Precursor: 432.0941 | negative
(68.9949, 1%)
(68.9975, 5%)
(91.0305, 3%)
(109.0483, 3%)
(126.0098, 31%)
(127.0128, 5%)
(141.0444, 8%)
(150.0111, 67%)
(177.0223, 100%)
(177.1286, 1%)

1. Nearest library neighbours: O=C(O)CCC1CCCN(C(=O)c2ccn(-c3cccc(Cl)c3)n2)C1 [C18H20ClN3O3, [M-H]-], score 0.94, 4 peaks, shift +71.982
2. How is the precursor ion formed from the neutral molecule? [M+HCOO]-
3. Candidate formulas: C17H17ClF3N3O2 (-0.6 ppm), C10H20ClFN7O4P (-7.2 ppm), C12H17F4N5O3S (-7.6 ppm); 147 CHNOPSFCl formulas within 10 ppm
4. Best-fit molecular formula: C17H17ClF3N3O2
5. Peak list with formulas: 177.0223 C9H6ClN2-
6. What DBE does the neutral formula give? 9
7. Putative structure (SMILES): O=C(c1cnn(-c2cccc(Cl)c2)c1)N1CCCC(O)(C(F)(F)F)CC1
8. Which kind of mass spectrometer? Bruker timsTOF Pro 2
9. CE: 60 eV
10. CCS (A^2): 191.4
